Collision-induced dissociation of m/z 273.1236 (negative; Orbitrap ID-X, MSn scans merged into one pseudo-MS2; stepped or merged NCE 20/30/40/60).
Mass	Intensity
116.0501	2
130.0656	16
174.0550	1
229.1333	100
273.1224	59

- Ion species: [M-H]-
- Formulas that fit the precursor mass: C11H22F3O2P (-0.3 ppm), C9H19N6O2P (+0.6 ppm), C15H18N2O3 (-3.2 ppm); 10 CHNOPSFCl formulas within 5 ppm
- Which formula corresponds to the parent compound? C15H18N2O3
- Formula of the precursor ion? C15H17N2O3-
- Peak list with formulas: 229.1333 C14H17N2O-, 130.0656 C9H8N-
- Give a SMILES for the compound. CC(C)C(NC(=O)c1ccc2ccn(C)c2c1)C(=O)O
